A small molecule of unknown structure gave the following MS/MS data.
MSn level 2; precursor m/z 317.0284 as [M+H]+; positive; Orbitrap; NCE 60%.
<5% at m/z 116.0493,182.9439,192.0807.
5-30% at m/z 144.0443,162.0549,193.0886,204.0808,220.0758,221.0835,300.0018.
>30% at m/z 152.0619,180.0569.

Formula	C15H13BrN2O
Smiles	CC1(c2ccc(Br)cc2)NC(=O)c2ccccc2N1
Name	2-(4-bromophenyl)-2-methyl-2,3-dihydro-4(1H)-quinazolinone
